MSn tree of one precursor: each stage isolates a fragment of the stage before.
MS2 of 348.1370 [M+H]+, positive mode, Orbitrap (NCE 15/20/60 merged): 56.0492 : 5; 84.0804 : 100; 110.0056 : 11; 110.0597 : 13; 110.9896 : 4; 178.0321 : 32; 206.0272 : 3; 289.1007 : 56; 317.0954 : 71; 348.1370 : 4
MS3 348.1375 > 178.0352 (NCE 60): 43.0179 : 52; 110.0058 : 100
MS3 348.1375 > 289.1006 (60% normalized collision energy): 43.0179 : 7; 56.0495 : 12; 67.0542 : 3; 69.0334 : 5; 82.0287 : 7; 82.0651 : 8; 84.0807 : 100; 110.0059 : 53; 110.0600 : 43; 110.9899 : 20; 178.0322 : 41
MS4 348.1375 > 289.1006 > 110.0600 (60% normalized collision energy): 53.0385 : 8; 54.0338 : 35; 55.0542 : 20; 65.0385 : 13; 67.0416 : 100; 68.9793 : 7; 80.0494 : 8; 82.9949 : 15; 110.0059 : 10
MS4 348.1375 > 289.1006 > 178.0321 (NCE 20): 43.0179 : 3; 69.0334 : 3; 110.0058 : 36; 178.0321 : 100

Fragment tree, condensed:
C17H22N3O3S+ -(C2H5NO)-> C15H17N2O2S+ -(C9H9NOS)-> C6H8NO+
C17H22N3O3S+ -(C2H5NO)-> C15H17N2O2S+ -(C6H9NO)-> C9H8NOS+
Elemental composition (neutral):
C17H21N3O3S
Which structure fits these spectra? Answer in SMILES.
CNC(=O)C1CCCCN1C(=O)Cc1nc(-c2ccsc2)oc1C
